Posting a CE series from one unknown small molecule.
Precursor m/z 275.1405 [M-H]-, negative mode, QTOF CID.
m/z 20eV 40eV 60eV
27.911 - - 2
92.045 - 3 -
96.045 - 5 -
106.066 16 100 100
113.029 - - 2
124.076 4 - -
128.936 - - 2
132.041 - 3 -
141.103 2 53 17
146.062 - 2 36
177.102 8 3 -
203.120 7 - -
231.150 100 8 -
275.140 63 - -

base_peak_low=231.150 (C14H19N2O-); base_peak_high=106.066 (C7H8N-)
formula	C15H20N2O3
smiles	Cc1cc(NC(=O)CN(C)C2CCC2)cc(C(=O)O)c1
